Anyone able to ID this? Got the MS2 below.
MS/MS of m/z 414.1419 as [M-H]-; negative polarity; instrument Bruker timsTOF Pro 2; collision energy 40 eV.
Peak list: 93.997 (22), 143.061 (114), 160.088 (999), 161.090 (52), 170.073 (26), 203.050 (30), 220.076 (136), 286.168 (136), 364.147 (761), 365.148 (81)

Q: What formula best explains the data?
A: C17H23F2N5O3S
Q: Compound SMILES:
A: FC(F)n1c(C(C)NC(=O)CN2CCN(S(C)(=O)=O)CC2)nc2ccccc21
Q: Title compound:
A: N-{1-[1-(difluoromethyl)-1H-1,3-benzodiazol-2-yl]ethyl}-2-(4-methanesulfonylpiperazin-1-yl)acetamide
